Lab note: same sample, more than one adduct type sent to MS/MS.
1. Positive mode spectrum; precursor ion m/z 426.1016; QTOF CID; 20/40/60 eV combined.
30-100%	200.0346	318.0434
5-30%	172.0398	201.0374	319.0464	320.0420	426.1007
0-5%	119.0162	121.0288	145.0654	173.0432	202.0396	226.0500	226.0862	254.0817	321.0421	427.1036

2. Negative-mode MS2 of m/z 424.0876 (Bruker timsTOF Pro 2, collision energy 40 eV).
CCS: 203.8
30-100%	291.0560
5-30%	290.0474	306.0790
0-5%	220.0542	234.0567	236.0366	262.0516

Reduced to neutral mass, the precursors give 425.0943 from 426.1016 as [M+H]+, 425.0949 from 424.0876 as [M-H]-.
FORMULA: C22H19NO6S
FRAGMENTS: from the [M-H]- precursor, 291.0560 C14H13NO4S-; 290.0474 C17H8NO4-; 262.0516 C16H8NO3-
SMILES: O=C1c2oc3ccccc3c(=O)c2C(c2ccc(OC)cc2)N1C1CCS(=O)(=O)C1
NAME: 2-(1,1-dioxo-1lambda6-thiolan-3-yl)-1-(4-methoxyphenyl)-1H,2H,3H,9H-chromeno[2,3-c]pyrrole-3,9-dione
